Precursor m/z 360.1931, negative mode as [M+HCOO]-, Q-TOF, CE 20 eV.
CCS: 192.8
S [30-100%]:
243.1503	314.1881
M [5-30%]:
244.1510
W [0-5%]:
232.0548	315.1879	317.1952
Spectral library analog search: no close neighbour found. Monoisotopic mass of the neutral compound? 315.1947. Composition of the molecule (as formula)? C18H25N3O2. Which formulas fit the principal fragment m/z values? 314.1881 C18H24N3O2-, 243.1503 C15H19N2O-. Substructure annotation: amide; urea; benzene ring; pyrrolidine. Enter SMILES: CCNC(=O)N1CCC(NC(=O)c2ccc(C)c3c2CCC3)C1.
